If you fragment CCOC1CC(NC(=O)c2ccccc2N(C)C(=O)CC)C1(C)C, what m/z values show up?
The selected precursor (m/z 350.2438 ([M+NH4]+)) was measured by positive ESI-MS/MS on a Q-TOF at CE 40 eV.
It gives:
> 30 % | 82.0651 [C5H8N+] 126.0917 [C7H12NO+] 234.1605
5–30 % | 83.0489 [C5H7O+] 99.0808 [C6H11O+] 109.0763
≤ 5 % | 67.0542 [C5H7+] 85.0646 [C5H9O+]
Ion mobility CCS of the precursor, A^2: 180.3
